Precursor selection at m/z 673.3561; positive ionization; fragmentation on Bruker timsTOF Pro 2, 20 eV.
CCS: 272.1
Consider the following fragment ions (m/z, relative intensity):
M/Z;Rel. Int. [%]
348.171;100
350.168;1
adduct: [2M+Na]+
formula: C16H27N3O2S
